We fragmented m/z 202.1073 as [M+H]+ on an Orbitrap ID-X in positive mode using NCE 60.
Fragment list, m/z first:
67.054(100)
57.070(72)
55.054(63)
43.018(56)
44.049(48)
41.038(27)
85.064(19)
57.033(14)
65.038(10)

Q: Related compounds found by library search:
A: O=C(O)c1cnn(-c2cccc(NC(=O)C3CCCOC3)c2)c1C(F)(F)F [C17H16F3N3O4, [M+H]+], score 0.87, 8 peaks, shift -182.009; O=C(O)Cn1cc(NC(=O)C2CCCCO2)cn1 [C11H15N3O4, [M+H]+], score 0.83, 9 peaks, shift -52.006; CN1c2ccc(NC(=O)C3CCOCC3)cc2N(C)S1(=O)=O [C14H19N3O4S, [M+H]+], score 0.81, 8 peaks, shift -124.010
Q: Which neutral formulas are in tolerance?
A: C9H15NO4 (-0.4 ppm)
Q: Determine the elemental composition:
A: C9H15NO4
Q: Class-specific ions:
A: 57.070 = butyl cation
Q: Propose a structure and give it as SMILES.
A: CC(NC(=O)C1CCOCC1)C(=O)O
